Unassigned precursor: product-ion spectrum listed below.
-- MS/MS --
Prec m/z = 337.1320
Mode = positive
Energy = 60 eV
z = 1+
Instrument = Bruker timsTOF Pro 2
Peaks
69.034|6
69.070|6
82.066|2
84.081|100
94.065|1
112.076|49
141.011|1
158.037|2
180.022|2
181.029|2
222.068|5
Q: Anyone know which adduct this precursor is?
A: [M+H]+
Q: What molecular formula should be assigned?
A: C17H21ClN2O3
Q: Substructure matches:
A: amide, phenol, benzene ring, piperidine, aryl chloride
Q: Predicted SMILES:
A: Cc1cc(Cl)cc(NC(=O)C2CCCN(C(=O)C3CC3)C2)c1O
